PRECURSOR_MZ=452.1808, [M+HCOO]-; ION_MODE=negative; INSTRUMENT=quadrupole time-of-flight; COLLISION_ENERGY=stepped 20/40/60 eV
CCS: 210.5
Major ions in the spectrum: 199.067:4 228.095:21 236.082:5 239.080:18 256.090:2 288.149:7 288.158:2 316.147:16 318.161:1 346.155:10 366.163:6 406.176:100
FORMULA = C21H24F3N3O2
SMILES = Cc1cc(C)n(-c2ccc(CNC(=O)C3CC34CCOCC4)c(C(F)(F)F)c2)n1
